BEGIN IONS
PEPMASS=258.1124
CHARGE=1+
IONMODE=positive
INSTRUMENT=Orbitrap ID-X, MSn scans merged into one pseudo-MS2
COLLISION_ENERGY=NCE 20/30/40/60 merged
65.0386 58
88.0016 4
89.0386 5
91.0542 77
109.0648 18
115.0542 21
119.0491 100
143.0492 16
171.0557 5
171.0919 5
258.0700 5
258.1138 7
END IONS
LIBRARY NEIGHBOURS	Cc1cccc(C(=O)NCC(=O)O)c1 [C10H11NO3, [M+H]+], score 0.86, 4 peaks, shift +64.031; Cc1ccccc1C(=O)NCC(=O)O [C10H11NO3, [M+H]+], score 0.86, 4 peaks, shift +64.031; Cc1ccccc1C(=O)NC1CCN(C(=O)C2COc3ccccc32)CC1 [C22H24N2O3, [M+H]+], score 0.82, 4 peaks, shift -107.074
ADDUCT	[M+H]+
CANDIDATE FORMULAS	C15H15NO3 (-0.3 ppm), C13H17F2NS (+0.6 ppm), C6H17FN5O3P (-0.7 ppm), C8H21ClN3O2P (-3.4 ppm), C9H21Cl2N3O (-4.1 ppm); 13 CHNOPSFCl formulas within 5 ppm
FORMULA	C15H15NO3
FRAGMENTS	119.0491 C8H7O+; 91.0542 C7H7+; 89.0386 C7H5+; 65.0386 C5H5+
CLASS	Organooxygen compounds / Carbonyl compounds
NAME	tolmetin
SMILES	Cc1ccc(C(=O)c2ccc(CC(=O)O)n2C)cc1
